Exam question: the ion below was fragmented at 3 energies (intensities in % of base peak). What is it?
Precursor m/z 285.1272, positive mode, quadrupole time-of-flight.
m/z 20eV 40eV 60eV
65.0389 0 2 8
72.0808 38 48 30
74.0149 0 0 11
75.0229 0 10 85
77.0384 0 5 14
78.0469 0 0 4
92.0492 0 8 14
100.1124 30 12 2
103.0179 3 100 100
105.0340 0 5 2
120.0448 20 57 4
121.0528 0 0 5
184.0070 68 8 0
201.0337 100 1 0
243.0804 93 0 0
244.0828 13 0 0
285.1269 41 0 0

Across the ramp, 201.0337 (C7H9N2O3S+) is the base peak at the low end and 103.0179 (C7H3O+) at the high end.
1. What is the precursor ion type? [M+H]+
2. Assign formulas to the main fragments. 243.0804 C10H15N2O3S+; 201.0337 C7H9N2O3S+; 184.0070 C7H6NO3S+; 120.0448 C7H6NO+; 103.0179 C7H3O+; 100.1124 C6H14N+; 92.0492 C6H6N+; 77.0384 C6H5+
3. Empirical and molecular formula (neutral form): C13H20N2O3S
4. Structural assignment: CCCN(CCC)S(=O)(=O)c1ccc(C(N)=O)cc1
5. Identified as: 4-(dipropylsulfamoyl)benzamide
